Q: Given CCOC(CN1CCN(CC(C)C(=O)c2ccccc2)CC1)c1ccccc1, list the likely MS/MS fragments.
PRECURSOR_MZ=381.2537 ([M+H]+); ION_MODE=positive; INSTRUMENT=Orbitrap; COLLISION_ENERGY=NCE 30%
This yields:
 Product m/z            I
=========================
     335.211         0.02
     247.180         1.00
     203.154         0.03
     201.139         0.54
     105.033         0.06
      99.092         0.04
      98.084         0.07
      97.076         0.53
      70.065         0.02
